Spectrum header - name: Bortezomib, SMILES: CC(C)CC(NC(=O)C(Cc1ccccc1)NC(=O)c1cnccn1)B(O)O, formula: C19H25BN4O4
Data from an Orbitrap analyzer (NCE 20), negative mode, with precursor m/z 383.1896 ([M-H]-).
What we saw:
365.1772 100 C19H22BN4O3-
315.0494 28
322.1228 22
257.1455 3 C14H18BN2O2-
42.9992 3 BO2-
223.0747 2
